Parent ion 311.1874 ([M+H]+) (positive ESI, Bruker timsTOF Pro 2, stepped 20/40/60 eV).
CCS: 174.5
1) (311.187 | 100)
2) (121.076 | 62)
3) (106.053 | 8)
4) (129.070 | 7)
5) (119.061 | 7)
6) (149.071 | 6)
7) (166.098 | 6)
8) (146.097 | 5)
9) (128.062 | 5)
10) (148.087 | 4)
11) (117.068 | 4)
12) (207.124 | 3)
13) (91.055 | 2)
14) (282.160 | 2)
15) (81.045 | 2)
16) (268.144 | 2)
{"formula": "C18H22N4O", "fragments": "129.070 C10H9+; 121.076 C7H9N2+; 106.053 C6H6N2+", "smiles": "O=C(NC1CNCC1c1ccccc1)C1CCn2ccnc2C1"}
